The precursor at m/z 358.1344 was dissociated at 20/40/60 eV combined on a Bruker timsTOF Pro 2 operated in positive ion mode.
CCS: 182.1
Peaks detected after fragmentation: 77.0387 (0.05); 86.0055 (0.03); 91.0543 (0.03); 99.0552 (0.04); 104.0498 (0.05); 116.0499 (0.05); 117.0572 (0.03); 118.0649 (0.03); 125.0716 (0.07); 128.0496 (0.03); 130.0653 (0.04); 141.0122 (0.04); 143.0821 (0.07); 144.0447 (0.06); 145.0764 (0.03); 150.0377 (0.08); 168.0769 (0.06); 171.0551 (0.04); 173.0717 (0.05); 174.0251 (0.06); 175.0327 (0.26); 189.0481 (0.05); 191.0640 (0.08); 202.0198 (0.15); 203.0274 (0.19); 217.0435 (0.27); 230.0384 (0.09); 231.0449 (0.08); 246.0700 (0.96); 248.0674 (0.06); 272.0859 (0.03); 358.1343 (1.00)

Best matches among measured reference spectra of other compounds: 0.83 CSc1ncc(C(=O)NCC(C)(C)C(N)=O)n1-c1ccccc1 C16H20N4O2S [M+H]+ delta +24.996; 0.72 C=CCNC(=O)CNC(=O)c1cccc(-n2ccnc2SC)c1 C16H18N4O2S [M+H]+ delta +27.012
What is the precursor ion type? [M+H]+
Which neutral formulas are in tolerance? C25H15N3 (+1.5 ppm), C17H19N5O2S (+3.3 ppm), C16H18F3N3O3 (-8.1 ppm); 76 CHNOPSFCl formulas within 10 ppm
Q: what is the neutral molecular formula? C17H19N5O2S
Can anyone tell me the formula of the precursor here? C17H20N5O2S+
Write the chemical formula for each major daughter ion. 246.0700 C12H12N3OS+, 230.0384 C11H8N3OS+, 217.0435 C11H9N2OS+, 203.0274 C10H7N2OS+, 191.0640 C10H11N2S+, 175.0327 C9H7N2S+, 168.0769 C7H10N3O2+, 125.0716 C6H9N2O+
Which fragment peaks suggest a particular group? 77.0387 = phenyl
Translate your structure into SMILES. CSc1ncc(C(=O)N2CC(N3CCNC3=O)C2)n1-c1ccccc1
